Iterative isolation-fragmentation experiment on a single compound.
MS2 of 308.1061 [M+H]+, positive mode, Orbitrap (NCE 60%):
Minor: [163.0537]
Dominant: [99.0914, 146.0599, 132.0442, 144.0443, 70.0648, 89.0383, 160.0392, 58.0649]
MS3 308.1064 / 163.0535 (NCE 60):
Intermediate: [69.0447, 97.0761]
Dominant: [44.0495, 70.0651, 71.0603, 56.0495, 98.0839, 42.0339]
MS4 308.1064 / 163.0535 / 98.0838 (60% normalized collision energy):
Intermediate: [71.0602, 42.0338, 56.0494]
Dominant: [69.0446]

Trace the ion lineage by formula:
C14H18N3O3S+, minus C9H7NO gives C5H11N2O2S+, minus HO2S gives C5H10N2+
{"formula": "C14H17N3O3S", "class": "Isoquinolones and derivatives", "name": "Hydroxyfasudil", "smiles": "O=c1[nH]ccc2c(S(=O)(=O)N3CCCNCC3)cccc12"}
